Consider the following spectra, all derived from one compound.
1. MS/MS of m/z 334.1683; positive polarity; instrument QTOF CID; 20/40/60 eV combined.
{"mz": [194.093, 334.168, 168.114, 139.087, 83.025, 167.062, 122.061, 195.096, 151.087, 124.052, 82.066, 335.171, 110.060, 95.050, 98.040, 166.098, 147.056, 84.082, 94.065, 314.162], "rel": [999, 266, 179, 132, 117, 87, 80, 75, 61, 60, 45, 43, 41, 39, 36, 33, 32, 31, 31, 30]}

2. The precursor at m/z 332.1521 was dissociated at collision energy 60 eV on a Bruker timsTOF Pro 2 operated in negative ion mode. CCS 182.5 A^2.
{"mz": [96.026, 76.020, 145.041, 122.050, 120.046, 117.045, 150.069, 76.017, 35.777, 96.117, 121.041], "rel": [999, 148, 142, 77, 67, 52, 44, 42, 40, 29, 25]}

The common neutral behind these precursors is 333.1610 from 334.1683 as [M+H]+; 333.1594 from 332.1521 as [M-H]-.
{"formula": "C16H20FN5O2", "fragments": "from the [M-H]- precursor, 117.045 C7H5N2-, 96.026 C5H3FN-, 76.020 C5H2N-", "name": "N-[1-(3-fluoropyridin-4-yl)ethyl]-3-(3-methyl-1,2,4-oxadiazol-5-yl)piperidine-1-carboxamide", "smiles": "Cc1noc(C2CCCN(C(=O)NC(C)c3ccncc3F)C2)n1"}
